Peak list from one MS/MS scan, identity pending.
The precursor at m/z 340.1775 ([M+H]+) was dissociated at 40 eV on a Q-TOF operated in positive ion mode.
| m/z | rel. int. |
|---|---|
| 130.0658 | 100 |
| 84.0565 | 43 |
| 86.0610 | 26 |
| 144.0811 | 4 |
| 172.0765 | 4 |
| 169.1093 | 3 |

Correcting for [M+H]+, the parent compound comes out at 340.1775 - 1.0073 = 339.1702 Da.
Formula: C18H21N5O2, +2.1 ppm, RDBE 11 (one of 33 candidates at 10 ppm).
Explained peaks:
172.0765 C11H10NO+, loss of C7H12N4O
144.0811 C10H10N+, loss of C8H12N4O2
130.0658 C9H8N+, loss of C9H14N4O2
86.0610 C4H8NO+, loss of C14H14N4O
84.0565 C3H6N3+, loss of C15H16N2O2
Candidate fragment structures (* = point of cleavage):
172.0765 *C(=O)CCc1ccc2[nH]ccc2c1
144.0811 *CCc1ccc2[nH]ccc2c1
130.0658 *Cc1ccc2[nH]ccc2c1
86.0610 *C1COCCN1*
So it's Cn1ncnc1C1COCCN1C(=O)CCc1ccc2[nH]ccc2c1, which fits C18H21N5O2.
